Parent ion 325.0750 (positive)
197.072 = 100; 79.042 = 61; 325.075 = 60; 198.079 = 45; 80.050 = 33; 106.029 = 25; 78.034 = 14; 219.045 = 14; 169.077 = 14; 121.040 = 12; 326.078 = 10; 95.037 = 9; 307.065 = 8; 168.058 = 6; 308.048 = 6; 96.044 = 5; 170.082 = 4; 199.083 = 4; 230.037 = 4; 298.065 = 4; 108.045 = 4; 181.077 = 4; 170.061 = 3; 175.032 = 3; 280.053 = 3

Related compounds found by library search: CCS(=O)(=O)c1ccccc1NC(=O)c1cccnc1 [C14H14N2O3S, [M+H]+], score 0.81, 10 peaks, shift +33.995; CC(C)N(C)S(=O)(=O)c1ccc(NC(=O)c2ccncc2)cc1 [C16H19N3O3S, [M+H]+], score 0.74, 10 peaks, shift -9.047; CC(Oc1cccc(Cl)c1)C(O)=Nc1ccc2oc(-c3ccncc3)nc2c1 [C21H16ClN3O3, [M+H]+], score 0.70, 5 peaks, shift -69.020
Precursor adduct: [M+H]+
Which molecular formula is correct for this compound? C18H13ClN2O2
Write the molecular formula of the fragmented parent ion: C18H14ClN2O2+
Determine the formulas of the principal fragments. 308.048 C18H11ClNO2+, 307.065 C18H12ClN2O+, 169.077 C11H9N2+, 121.040 C6H5N2O+, 106.029 C6H4NO+, 80.050 C5H6N+, 79.042 C5H5N+, 78.034 C5H4N+
Functional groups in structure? amide; benzene ring; pyridine; aryl chloride
Identified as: N-[4-(2-chlorophenoxy)phenyl]pyridine-3-carboxamide
Connectivity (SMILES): O=C(Nc1ccc(Oc2ccccc2Cl)cc1)c1cccnc1
Instrument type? Bruker timsTOF Pro 2
Energy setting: 40 eV
Collision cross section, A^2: 176.6
